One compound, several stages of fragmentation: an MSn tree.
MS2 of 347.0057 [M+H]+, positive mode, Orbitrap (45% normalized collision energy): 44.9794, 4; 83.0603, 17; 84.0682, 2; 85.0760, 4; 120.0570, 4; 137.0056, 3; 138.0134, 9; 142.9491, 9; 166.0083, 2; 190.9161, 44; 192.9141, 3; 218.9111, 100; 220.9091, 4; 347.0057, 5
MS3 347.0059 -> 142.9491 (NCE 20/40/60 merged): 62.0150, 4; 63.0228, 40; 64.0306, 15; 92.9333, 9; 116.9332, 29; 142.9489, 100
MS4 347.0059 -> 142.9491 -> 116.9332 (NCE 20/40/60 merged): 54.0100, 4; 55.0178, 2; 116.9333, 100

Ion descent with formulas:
C12H16BrN2O3S+ -(C7H12N2O3S)-> C5H4Br+ -(C2H2)-> C3H2Br+
{"formula": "C12H15BrN2O3S", "smiles": "CCOc1ccc(Br)cc1S(=O)(=O)N1CCN=C1C"}
